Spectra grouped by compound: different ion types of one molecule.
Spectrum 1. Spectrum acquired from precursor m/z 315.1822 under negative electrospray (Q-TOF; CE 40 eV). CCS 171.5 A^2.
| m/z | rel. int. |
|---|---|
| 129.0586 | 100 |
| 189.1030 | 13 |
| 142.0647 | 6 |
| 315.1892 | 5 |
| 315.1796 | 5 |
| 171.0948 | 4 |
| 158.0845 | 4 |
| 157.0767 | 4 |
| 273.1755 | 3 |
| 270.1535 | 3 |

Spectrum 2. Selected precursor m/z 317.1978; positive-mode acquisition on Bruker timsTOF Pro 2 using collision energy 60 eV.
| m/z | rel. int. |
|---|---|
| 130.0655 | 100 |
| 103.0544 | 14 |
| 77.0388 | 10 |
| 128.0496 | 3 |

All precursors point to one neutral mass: 316.1895 from 315.1822 as [M-H]-; 316.1905 from 317.1978 as [M+H]+.
formula: C17H24N4O2
fragments: from the [M-H]- precursor, 189.1030 C11H13N2O-, 158.0845 C10H10N2-, 157.0767 C10H9N2-, 142.0647 C10H8N-, 129.0586 C9H7N-
smiles: CN(CC(N)=O)CC1CN(Cc2cccc3[nH]ccc23)CCO1
name: 2-[({4-[(1H-indol-4-yl)methyl]morpholin-2-yl}methyl)(methyl)amino]acetamide
